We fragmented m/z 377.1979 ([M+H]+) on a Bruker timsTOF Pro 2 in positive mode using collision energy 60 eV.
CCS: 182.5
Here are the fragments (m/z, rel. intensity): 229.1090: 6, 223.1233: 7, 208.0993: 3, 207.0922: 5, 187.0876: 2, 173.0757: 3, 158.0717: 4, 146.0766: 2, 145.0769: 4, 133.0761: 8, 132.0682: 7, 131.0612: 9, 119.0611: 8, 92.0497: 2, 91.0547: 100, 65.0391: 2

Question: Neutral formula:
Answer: C22H24N4O2
Question: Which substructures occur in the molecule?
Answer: lactam; aniline nitrogen; benzene ring
Question: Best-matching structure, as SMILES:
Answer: CCc1nc(CN2CC(C)C(=O)N(Cc3ccccc3)c3ccccc32)no1
